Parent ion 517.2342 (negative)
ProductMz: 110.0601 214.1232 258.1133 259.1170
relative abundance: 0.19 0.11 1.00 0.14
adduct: [2M-H]-
formula: C15H17NO3
smiles: O=C(O)C1CC1C(=O)NC1CC(c2ccccc2)C1
name: 2-[(3-phenylcyclobutyl)carbamoyl]cyclopropane-1-carboxylic acid
instrument: Bruker timsTOF Pro 2
collision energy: 40 eV
ccs: 250.3
